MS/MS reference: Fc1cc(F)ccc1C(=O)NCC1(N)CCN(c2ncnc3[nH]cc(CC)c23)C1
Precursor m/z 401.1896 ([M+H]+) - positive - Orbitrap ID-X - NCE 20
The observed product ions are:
401.1902 100
227.1297 88
383.1798 16
175.0983 5
163.0981 3
384.1640 2
